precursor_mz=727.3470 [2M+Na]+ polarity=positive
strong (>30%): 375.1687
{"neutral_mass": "352.1787", "formula": "C21H24N2O3", "instrument": "Bruker timsTOF Pro 2", "collision_energy": "40 eV", "ccs": "258.9"}
